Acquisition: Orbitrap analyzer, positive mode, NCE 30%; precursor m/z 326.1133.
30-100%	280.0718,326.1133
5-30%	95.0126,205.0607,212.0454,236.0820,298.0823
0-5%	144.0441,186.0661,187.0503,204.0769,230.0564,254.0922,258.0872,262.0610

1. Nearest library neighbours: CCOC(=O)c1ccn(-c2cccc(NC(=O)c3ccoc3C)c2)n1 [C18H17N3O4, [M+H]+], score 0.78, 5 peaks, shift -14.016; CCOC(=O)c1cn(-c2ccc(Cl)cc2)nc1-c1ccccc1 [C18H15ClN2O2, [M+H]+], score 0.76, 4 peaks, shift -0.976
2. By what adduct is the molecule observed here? [M+H]+
3. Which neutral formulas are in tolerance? C17H15N3O4 (-0.7 ppm), C7H19ClF3N7S (-0.9 ppm), C9H19N5O6S (+1.3 ppm), C10H17F6N3S (+4.0 ppm); 29 CHNOPSFCl formulas within 5 ppm
4. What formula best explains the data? C17H15N3O4
5. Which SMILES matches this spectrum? c1(C(=O)Nc2c(C(=O)OCC)cnn2-c2ccccc2)ccco1
